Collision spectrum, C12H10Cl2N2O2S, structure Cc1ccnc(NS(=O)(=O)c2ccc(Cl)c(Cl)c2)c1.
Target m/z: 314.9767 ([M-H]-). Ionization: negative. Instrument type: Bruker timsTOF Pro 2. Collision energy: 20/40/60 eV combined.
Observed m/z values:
strong (>30%): 251.016 314.977
medium (5-30%): 105.047 107.062 159.972 183.973
weak (<5%): 185.987 209.988
